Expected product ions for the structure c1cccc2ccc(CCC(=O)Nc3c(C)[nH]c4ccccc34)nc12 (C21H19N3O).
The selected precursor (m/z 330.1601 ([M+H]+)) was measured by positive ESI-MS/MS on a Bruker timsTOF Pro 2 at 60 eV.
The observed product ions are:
128.050 (Intensität 94), 130.066 (Intensität 8), 142.066 (Intensität 11), 145.077 (Intensität 6), 156.081 (Intensität 100), 184.076 (Intensität 6)
